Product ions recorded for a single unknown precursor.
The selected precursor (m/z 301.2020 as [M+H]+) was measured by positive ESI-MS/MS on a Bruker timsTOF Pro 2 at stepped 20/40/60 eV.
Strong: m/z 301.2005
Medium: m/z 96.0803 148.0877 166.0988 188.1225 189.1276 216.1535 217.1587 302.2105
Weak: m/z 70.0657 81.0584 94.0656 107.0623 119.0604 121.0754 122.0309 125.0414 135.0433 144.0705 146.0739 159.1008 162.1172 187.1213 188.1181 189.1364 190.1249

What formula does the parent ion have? C17H25N4O+. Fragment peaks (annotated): 148.0877 C8H10N3+; 146.0739 C8H8N3+; 119.0604 C7H7N2+; 96.0803 C6H10N+; 94.0656 C6H8N+. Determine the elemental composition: C17H24N4O. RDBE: 8. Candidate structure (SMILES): C1CCCC1c1nccc(N2CCCC2C(=O)NC2CC2)n1.
